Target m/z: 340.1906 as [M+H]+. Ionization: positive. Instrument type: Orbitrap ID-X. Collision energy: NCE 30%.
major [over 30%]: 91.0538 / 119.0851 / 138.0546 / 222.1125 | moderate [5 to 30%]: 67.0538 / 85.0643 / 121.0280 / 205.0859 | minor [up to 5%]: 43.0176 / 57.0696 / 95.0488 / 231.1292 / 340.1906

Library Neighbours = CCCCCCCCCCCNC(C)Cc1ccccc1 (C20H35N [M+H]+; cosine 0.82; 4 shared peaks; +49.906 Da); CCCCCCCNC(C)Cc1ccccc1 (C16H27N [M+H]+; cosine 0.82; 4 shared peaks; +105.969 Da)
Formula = C21H25NO3
Fragments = 222.1125 C12H16NO3+, 119.0851 C9H11+, 91.0538 C7H7+
Groups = amide, benzene ring
Smiles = CCC(NC(=O)c1ccc(OCC2CCCO2)cc1)c1ccccc1
Name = N-(1-phenylpropyl)-4-(tetrahydro-2-furanylmethoxy)benzamide
